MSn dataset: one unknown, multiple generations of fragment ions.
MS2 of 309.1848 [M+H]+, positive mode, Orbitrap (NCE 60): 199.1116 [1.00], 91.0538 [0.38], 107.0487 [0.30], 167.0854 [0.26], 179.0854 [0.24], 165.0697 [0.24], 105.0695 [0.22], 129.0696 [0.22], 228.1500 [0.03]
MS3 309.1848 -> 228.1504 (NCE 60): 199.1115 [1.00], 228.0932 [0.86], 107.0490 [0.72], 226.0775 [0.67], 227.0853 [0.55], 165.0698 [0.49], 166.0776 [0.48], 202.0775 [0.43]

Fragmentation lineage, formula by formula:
C21H25O2+ -(C5H5O)-> C16H20O+
Proposed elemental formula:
C21H24O2
2D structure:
C#CC1(O)CCC2C3CCC4=CC(=O)CCC4=C3C=CC21CC
Library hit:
Gestrinone
